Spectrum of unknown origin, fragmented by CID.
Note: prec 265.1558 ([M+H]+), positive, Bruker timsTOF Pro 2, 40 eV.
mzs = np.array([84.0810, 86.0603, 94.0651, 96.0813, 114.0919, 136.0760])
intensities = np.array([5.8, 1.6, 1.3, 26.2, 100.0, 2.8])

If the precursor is [M+H]+, then M = 265.1558 - 1.0073 = 264.1485 Da.
Formula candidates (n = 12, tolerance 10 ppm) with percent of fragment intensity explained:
C7H20N8OS +1.7 ppm, 100%
C14H20N2O3 +4.3 ppm, 100%
C12H17FN6 -5.1 ppm, 100%
C8H21N6O2P +8.2 ppm, 98%
C9H18F2N6O -9.4 ppm, 98%
Coverage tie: C14H20N2O3 and C12H17FN6. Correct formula C14H20N2O3, mass error +4.3 ppm, RDBE 6.
The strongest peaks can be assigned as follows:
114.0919 C6H12NO+, loss of C8H9NO2
96.0813 C6H10N+, loss of C8H11NO3
84.0810 C5H10N+, loss of C9H11NO3; tetrahydropyridinium (piperidine type)
Rough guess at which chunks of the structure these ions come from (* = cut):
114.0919 *CN1CCCC(O)C1
96.0813 *CN1CCCC(*)C1
84.0810 *C1CCCN(*)C1
In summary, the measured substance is COc1cccc(NC(=O)CN2CCCC(O)C2)c1, of composition C14H20N2O3.
